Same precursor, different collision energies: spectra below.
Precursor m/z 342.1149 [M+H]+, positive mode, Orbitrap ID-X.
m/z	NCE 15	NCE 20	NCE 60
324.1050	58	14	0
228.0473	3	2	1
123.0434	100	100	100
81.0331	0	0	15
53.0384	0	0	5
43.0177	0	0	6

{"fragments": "324.1050 C19H18NO2S+, 123.0434 C7H7O2+, 81.0331 C5H5O+", "formula": "C19H19NO3S", "smiles": "Cc1cc(C(=O)NCC(O)c2ccc(-c3ccsc3)cc2)c(C)o1"}
